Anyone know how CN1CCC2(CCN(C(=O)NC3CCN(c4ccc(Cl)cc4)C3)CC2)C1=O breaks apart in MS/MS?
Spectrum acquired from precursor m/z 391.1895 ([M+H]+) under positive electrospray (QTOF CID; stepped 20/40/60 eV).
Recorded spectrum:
strong (>30%): 169.1341 223.0636 391.1901
medium (5-30%): 138.0110 152.1075 167.1184 178.0423 180.0579 195.0321 195.1131
weak (<5%): 95.0861 96.0818 110.0970 111.0001 124.0763 139.0880
CCS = 195.0
